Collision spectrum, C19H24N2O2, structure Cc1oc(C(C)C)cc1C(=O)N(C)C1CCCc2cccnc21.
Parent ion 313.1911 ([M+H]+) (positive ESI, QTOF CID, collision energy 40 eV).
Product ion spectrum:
strong (>30%): 132.0811 151.0757
medium (5-30%): 117.0577 130.0654 125.0965 81.0702 140.0706
weak (<5%): 182.1180 109.0651 109.0288 105.0704 83.0498 107.0859
